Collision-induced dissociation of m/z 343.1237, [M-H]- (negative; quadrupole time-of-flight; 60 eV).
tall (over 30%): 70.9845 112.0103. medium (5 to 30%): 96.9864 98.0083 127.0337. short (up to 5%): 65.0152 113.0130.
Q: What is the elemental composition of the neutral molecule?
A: C17H20N4O2S
Q: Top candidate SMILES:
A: CNc1snc(C)c1C(=O)NCc1cccc(N2CCCC2=O)c1
